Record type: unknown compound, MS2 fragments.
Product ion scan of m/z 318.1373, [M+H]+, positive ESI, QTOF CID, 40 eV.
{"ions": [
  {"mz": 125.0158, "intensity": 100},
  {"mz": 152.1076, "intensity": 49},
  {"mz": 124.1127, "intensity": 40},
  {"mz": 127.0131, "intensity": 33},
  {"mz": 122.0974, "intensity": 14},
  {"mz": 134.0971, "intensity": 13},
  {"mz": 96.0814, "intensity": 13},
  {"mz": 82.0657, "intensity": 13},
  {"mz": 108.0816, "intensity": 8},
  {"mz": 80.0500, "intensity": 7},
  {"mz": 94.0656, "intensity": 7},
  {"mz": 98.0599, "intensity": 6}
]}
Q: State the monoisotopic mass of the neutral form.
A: 317.1295
Q: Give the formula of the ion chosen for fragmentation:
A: C17H21ClN3O+
Q: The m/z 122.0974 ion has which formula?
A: C8H12N+
Q: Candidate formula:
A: C17H20ClN3O
Q: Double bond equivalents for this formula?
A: 9
Q: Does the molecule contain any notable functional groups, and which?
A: tertiary amine; benzene ring; piperidine; aryl chloride
Q: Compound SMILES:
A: c1(Cc2ccc(Cl)cc2)noc(C2CCN(C3CC3)CC2)n1
